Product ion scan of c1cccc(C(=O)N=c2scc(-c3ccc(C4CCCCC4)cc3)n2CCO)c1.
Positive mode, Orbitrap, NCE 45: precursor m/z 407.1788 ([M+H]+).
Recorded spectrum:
95.049=5
105.033=100 C7H5O+
149.059=86
169.133=3
204.047=3 C11H10NOS+
285.142=4 C17H21N2S+
286.126=42 C17H20NOS+
407.180=4 C24H27N2O2S+
